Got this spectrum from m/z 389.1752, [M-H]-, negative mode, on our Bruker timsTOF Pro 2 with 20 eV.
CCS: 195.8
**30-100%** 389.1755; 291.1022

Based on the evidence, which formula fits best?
C20H27ClN4O2
Identify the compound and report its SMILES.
C(=O)(NCc1nc2cccc(Cl)c2n1C)C1CCCN1C(=O)CC(C)(C)C
